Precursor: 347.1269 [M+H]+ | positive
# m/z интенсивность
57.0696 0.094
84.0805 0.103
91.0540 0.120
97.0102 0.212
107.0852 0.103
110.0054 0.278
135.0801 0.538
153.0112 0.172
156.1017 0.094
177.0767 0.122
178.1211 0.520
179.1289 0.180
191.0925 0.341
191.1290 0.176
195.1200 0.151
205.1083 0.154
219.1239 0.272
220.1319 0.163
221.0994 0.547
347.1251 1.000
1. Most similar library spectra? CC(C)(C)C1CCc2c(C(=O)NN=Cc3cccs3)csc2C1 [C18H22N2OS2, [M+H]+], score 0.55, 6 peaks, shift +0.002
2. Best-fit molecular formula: C17H19ClN4O2
3. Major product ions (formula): 219.1239 C11H15N4O+; 191.1290 C10H15N4+; 191.0925 C9H11N4O+; 179.1289 C9H15N4+; 178.1211 C9H14N4+
4. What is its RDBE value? 10
5. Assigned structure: O=C(COc1ccc(Cl)cc1)Nc1cc(N2CCCCC2)ncn1
6. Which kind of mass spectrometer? Orbitrap ID-X
7. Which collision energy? NCE 20/45/60 merged
